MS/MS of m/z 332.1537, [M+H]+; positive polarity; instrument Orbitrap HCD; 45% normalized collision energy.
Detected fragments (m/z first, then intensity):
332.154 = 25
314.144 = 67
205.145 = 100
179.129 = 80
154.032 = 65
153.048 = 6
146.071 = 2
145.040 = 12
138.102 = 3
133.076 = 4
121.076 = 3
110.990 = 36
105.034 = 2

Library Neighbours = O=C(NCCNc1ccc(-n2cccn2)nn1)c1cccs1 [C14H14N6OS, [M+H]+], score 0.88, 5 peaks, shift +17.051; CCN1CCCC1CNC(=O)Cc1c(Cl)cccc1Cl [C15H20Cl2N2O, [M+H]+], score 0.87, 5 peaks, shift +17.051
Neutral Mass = 331.1467
Formula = C16H21N5OS
Fragments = 314.144 C16H20N5S+, 205.145 C11H17N4+, 179.129 C9H15N4+, 154.032 C7H8NOS+, 153.048 C7H9N2S+, 133.076 C8H9N2+, 110.990 C5H3OS+
Smiles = Cc1nc(NCCNC(=O)c2cccs2)cc(N2CCCC2)n1
